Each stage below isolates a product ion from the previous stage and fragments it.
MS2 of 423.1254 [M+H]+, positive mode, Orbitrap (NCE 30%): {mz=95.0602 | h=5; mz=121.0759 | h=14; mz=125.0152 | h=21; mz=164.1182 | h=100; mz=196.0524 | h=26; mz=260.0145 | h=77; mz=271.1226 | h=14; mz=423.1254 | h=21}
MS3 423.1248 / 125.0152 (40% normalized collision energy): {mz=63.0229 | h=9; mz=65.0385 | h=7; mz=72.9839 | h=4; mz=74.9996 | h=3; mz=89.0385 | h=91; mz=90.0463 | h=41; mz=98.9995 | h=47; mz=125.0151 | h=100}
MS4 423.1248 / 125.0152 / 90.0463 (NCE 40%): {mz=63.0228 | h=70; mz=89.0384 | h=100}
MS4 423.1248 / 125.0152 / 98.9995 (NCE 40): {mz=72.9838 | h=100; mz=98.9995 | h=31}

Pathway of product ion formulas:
C19H24ClN4O3S+, minus C12H18N4O3S gives C7H6Cl+, minus Cl gives C7H6+
C19H24ClN4O3S+, minus C12H18N4O3S gives C7H6Cl+, minus C2H2 gives C5H4Cl+
Question: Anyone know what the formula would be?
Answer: C19H23ClN4O3S
Question: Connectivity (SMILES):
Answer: O=C(Cc1ccccc1Cl)NCCS(=O)(=O)N1CCN(c2ccccn2)CC1
